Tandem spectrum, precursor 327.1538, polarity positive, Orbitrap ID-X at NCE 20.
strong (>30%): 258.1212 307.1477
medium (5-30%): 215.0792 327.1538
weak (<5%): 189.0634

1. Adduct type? [M+H]+
2. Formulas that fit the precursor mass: C14H17F3N6 (-0.5 ppm), C24H19F (-1.7 ppm), C18H27ClOS (-1.8 ppm), C13H24F2N2O3S (-3.2 ppm); 19 CHNOPSFCl formulas within 5 ppm
3. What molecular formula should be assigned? C14H17F3N6
4. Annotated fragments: 307.1477 C14H17F2N6+; 258.1212 C12H15F3N3+; 215.0792 C10H10F3N2+
5. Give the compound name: 1-[2-(1H-1,2,3-triazol-1-yl)ethyl]-4-[5-(trifluoromethyl)pyridin-2-yl]piperazine
6. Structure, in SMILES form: FC(F)(F)c1ccc(N2CCN(CCn3ccnn3)CC2)nc1
